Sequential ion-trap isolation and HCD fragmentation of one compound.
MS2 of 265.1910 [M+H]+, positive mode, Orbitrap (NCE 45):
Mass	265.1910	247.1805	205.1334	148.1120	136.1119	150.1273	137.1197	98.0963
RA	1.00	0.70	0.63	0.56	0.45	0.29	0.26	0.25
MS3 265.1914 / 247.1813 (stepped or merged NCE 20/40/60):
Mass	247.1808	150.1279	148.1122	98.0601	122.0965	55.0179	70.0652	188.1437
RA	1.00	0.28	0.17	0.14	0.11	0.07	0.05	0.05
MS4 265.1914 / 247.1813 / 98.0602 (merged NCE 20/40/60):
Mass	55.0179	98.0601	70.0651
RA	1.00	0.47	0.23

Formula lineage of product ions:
C15H25N2O2+, minus H2O gives C15H23N2O+, minus C10H15N gives C5H8NO+
formula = C15H24N2O2
class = Alkaloids and derivatives > Lupin alkaloids > Matrine alkaloids
smiles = O=C1CCCC2C3CCC[N+]4([O-])CCCC(CN12)C34
name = Oxymatrine
